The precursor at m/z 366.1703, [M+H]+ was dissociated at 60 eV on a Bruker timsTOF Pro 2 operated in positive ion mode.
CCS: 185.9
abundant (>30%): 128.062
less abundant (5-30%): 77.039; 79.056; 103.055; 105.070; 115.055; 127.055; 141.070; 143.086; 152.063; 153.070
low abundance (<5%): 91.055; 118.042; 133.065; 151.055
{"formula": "C22H23NO4", "smiles": "c1(C(=O)O)ccc(CCNC(=O)C2CC23CCc2ccccc23)c(OC)c1"}
